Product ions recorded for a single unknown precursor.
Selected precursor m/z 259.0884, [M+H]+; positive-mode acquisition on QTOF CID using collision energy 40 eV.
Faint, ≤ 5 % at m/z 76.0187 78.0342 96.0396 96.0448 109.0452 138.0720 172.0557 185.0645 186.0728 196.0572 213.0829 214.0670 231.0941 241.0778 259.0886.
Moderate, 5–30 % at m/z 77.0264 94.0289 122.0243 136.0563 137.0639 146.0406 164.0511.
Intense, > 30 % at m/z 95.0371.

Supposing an [M+H]+ ion, M works out to 259.0884 - 1.0073 = 258.0811 Da.
27 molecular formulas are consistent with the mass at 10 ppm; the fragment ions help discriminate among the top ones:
C6H13ClF2N6O +1.5 ppm, 80%
C11H12F2N2O3 -1.8 ppm, 89%
C14H11FN2O2 +2.6 ppm, 97%
C7H8F2N8O +8.6 ppm, 87%
C9H14N4O3S +9.5 ppm, 79%
The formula C14H11FN2O2 best accounts for the observed fragments, at +2.6 ppm and RDBE 10.
Working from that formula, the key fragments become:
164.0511 C9H7FNO+, loss of C5H5NO
146.0406 C9H5FN+, loss of C5H7NO2
137.0639 C8H8FN+, loss of C6H4NO2
136.0563 C8H7FN+, loss of C6H5NO2
122.0243 C6H4NO2+, loss of C8H8FN
96.0448 C5H6NO+, loss of C9H6FNO
95.0371 C5H5NO+, loss of C9H7FNO
94.0289 C5H4NO+, loss of C9H8FNO
77.0264 C5H3N+, loss of C9H9FNO2
Structural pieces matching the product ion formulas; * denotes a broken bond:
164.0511 *C(=O)N1CCc2ccc(F)cc21
137.0639 *N1CCc2ccc(F)cc21
136.0563 *N1CCc2ccc(F)cc21
122.0243 *C(=O)c1cc[nH]c(=O)c1
Best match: O=C(c1cc[nH]c(=O)c1)N1CCc2ccc(F)cc21 [C14H11FN2O2]
